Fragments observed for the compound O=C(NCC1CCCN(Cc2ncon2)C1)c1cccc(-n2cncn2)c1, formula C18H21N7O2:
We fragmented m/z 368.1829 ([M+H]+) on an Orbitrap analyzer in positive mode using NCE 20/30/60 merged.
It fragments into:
**LARGE (> 30 %)** 58.0649 [C3H8N+] / 172.0505 [C9H6N3O+] / 298.1662 [C16H20N5O+]
**MEDIUM (5–30 %)** 110.0962 [C7H12N+] / 144.0554 [C8H6N3+] / 368.1822 [C18H22N7O2+]
**SMALL (≤ 5 %)** 42.0337 [C2H4N+] / 135.0550 [C7H7N2O+] / 162.0661 [C8H8N3O+]
